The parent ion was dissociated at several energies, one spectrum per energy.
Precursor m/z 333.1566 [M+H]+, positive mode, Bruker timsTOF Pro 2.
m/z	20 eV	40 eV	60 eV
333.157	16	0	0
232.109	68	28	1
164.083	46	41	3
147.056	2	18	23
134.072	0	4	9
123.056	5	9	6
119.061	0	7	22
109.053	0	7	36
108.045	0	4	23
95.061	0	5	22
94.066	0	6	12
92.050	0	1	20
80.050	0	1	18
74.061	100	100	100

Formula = C16H20N4O4
Smiles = COCC(N)C(=O)Nc1ccc(OCc2noc(C3CC3)n2)cc1
Name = 2-amino-N-{4-[(5-cyclopropyl-1,2,4-oxadiazol-3-yl)methoxy]phenyl}-3-methoxypropanamide
